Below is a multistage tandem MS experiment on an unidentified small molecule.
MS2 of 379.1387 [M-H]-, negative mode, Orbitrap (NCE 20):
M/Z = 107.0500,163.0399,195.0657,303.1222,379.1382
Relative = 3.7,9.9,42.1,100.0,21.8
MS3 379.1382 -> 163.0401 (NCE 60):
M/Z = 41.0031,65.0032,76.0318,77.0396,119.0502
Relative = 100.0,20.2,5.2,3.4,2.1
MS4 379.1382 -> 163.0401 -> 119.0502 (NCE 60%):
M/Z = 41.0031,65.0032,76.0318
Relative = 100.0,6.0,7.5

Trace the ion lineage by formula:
C19H23O8- -(C10H16O5)-> C9H7O3- -(CO2)-> C8H7O-
State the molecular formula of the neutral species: C19H24O8. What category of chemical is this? Benzenoids > Benzene and substituted derivatives > Benzoic acids and derivatives. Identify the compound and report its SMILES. COC(=O)c1c(C)cc(OC2=C(C)C(=O)C(O)C(C)(OC)C2O)c(C)c1O.
